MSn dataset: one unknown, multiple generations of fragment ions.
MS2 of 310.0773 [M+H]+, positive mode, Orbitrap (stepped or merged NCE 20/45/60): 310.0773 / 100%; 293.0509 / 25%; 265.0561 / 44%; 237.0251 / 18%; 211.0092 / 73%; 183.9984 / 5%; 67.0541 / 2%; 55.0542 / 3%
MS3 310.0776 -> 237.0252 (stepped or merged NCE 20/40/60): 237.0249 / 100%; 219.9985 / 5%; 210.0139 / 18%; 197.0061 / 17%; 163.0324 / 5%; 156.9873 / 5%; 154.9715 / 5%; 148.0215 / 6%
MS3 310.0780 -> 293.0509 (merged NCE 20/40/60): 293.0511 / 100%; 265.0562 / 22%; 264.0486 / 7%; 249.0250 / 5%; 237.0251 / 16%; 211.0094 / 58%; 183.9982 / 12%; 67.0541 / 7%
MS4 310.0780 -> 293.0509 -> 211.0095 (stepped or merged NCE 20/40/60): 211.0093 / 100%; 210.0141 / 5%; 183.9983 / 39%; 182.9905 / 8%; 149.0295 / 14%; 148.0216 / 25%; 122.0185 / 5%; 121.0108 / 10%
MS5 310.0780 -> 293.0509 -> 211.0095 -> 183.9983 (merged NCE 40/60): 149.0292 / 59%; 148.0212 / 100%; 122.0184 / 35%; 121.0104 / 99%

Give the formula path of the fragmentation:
C14H17ClN3OS+ -(C3H7NO)-> C11H10ClN2S+
C14H17ClN3OS+ -(H3N)-> C14H14ClN2OS+ -(C5H6O)-> C9H8ClN2S+ -(CHN)-> C8H7ClNS+
- Elemental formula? C14H16ClN3OS
- Structure, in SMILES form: Cc1cc(Cl)cc2sc(N3CCC(C(N)=O)CC3)nc12
